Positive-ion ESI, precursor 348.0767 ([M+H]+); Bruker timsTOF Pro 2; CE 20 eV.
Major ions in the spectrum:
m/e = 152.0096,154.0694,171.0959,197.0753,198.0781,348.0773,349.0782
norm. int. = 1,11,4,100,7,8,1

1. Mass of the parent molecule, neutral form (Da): 347.0686
2. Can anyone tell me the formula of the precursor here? C12H16F2N5OS2+
3. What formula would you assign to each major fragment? 197.0753 C9H13N2OS+
4. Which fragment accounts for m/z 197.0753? C9H13N2OS+
5. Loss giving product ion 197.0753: C3H3F2N3S
6. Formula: C12H15F2N5OS2
7. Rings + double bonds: 7
8. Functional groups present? urea, thiazole
9. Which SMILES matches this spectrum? CC(C)(C)c1csc(CNC(=O)Nc2nnc(C(F)F)s2)n1
10. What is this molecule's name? 3-[(4-tert-butyl-1,3-thiazol-2-yl)methyl]-1-[5-(difluoromethyl)-1,3,4-thiadiazol-2-yl]urea
